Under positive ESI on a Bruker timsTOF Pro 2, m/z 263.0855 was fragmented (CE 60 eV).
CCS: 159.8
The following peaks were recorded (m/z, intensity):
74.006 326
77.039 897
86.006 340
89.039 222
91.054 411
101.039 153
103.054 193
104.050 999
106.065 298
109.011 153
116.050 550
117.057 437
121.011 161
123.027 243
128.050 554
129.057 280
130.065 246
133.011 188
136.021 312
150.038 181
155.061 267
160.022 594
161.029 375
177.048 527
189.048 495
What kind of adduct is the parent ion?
[M+H]+
Give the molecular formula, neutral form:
C13H14N2O2S
Suggested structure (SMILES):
CCOCC(=O)Nc1cc(-c2ccccc2)ns1
